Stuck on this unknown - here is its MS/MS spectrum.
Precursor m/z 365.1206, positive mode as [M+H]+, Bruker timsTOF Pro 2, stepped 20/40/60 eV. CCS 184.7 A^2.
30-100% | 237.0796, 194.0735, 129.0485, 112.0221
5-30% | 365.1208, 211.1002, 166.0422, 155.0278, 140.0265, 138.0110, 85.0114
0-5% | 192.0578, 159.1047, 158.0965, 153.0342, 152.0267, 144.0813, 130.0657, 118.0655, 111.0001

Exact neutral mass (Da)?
364.1125
Which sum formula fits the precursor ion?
C17H22ClN4OS+
Annotated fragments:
237.0796 C12H14ClN2O+; 194.0735 C11H13ClN+; 138.0110 C7H5ClN+; 129.0485 C5H9N2S+; 112.0221 C5H6NS+
Assign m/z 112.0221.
C5H6NS+
Q: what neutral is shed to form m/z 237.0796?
C5H8N2S
Proposed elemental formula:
C17H21ClN4OS
Double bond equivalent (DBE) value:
9
Predicted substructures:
aniline nitrogen, urea, benzene ring, piperidine, thiazole, aryl chloride
Predicted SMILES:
Cc1cnc(CNC(=O)NC2CCCN(c3ccccc3Cl)C2)s1
